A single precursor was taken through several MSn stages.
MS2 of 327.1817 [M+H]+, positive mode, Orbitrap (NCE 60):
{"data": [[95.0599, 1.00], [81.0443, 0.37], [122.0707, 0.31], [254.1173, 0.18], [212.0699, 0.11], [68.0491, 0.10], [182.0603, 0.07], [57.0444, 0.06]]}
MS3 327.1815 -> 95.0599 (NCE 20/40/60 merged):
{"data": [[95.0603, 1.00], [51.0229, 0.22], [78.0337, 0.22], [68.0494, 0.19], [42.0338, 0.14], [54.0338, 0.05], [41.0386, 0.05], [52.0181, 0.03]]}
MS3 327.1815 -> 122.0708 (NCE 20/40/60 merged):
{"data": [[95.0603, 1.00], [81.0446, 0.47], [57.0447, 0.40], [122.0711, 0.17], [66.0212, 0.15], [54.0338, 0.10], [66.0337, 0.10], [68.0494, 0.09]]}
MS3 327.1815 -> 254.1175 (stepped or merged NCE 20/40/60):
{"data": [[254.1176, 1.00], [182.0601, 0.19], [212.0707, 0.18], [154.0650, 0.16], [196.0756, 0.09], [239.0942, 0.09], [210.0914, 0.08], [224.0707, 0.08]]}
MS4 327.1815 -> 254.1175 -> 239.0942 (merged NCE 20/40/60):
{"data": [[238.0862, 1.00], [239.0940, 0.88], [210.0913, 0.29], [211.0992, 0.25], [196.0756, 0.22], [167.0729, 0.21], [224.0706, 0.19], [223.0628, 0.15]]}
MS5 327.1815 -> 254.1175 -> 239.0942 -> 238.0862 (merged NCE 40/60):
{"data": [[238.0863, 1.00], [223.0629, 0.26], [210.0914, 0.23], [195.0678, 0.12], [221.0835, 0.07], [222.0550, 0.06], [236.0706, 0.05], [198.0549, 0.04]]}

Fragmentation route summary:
C18H23N4O2+ -(C13H16N2O2)-> C5H7N2+
C18H23N4O2+ -(C12H15NO2)-> C6H8N3+
Formula: C18H22N4O2
Smiles: CNc1nc(C)cc(C(=O)N2CCCCc3c(OC)cccc32)n1
